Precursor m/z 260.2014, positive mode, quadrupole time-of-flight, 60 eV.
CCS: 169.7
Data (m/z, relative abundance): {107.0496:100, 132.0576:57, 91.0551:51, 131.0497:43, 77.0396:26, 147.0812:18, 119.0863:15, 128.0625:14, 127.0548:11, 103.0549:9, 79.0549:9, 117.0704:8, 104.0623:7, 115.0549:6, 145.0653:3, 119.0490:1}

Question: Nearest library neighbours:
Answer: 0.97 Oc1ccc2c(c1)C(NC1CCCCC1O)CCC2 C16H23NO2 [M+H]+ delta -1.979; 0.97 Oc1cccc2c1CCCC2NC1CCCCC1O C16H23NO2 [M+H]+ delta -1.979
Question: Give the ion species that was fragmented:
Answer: [M+H]+
Question: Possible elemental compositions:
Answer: C17H25NO (+2.0 ppm), C14H26FNO2 (-2.4 ppm), C10H22FN7 (+7.9 ppm)
Question: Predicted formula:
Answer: C17H25NO
Question: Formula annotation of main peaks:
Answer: 132.0576 C9H8O+, 107.0496 C7H7O+, 91.0551 C7H7+
Question: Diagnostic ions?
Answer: 107.0496 = hydroxybenzyl; 91.0551 = benzyl/tropylium; 77.0396 = phenyl
Question: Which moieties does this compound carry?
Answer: phenol; secondary amine; benzene ring
Question: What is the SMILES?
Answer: CC1(C)CC(CNC2CCCc3ccc(O)cc32)C1
Question: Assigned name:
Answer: 8-{[(3,3-dimethylcyclobutyl)methyl]amino}-5,6,7,8-tetrahydronaphthalen-2-ol
